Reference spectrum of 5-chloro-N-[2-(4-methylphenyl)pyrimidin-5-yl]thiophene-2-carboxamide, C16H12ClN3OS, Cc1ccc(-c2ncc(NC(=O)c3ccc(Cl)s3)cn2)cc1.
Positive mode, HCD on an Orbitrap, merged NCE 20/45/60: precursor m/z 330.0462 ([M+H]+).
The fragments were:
# LARGE
144.9508 212.0819 330.0458
# MEDIUM
186.1025 187.0865
# SMALL
118.0649 159.0915
